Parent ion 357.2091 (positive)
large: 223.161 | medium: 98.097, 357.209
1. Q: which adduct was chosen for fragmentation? [M+H]+
2. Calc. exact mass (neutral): 356.2012
3. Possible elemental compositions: C19H32O4S (-0.9 ppm), C20H25FN4O (+1.6 ppm), C12H24N10O3 (-4.1 ppm); 45 CHNOPSFCl formulas within 10 ppm
4. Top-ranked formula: C20H25FN4O
5. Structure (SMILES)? CN1CCC(N(Cc2ccccc2F)C(=O)NCc2ccncc2)CC1
6. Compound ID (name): 3-[(2-fluorophenyl)methyl]-3-(1-methylpiperidin-4-yl)-1-[(pyridin-4-yl)methyl]urea
7. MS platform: Bruker timsTOF Pro 2
8. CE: 20 eV
9. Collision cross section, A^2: 183.8
